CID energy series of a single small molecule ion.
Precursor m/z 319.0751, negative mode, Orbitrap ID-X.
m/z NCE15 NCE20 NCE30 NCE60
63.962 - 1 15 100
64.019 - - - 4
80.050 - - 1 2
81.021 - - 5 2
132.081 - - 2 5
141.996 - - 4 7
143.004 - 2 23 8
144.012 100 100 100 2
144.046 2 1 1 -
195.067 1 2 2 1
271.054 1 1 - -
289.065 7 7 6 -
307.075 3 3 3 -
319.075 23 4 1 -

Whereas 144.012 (C5H6NO2S-) is the most intense fragment under gentle conditions, 63.962 (O2S-) prevails under harsh ones.
Q: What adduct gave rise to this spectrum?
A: [M-H]-
Q: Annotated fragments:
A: 144.012 C5H6NO2S-, 143.004 C5H5NO2S-, 63.962 O2S-
Q: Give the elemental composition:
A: C15H16N2O4S
Q: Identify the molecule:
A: 1-methyl-4-(1,2,3,4-tetrahydroquinoline-1-sulfonyl)-1H-pyrrole-2-carboxylic acid
Q: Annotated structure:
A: Cn1cc(S(=O)(=O)N2CCCc3ccccc32)cc1C(=O)O
